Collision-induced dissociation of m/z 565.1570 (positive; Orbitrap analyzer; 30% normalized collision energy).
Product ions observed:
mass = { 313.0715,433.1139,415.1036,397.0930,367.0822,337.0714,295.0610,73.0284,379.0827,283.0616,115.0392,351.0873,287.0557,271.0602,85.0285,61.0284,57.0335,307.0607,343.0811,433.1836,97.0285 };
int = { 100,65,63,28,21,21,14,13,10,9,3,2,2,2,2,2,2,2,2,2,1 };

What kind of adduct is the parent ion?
[M+H]+
What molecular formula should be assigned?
C26H28O14
Candidate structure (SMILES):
c1cc(-c2coc3c(C4OC(CO)C(O)C(OC5OCC(O)C(O)C5O)C4O)c(O)cc(O)c3c2=O)ccc1O
